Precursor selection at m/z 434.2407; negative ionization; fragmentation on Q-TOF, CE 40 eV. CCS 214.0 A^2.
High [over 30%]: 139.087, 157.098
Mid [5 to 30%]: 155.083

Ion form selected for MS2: [M+HCOO]-
Composition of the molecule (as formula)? C20H31N5O3
Candidate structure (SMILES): CNC(=O)CC1CN(C(=O)NCC2CCN(Cc3ccncc3)CC2)CC1O
